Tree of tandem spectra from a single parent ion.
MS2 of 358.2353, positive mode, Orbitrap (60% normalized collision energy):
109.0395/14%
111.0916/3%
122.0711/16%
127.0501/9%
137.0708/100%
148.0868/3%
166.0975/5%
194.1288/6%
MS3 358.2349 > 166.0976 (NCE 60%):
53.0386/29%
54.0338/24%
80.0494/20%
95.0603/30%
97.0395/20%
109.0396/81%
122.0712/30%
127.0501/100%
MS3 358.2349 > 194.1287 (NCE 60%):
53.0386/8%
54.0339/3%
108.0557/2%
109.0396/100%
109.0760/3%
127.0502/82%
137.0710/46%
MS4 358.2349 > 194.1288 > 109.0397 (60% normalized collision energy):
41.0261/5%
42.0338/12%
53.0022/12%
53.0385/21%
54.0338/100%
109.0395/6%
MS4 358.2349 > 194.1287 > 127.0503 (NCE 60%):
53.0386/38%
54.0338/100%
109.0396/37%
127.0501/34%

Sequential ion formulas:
C18H28N7O+ -(C10H16N4)-> C8H12N3O+
C18H28N7O+ -(C8H12N4)-> C10H16N3O+ -(C5H11N)-> C5H5N2O+
Which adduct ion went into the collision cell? [M+H]+
Suggest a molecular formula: C18H27N7O
Structure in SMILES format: CCn1nc(C)cc1C(=O)NCCCN1CCN(c2ncccn2)CC1
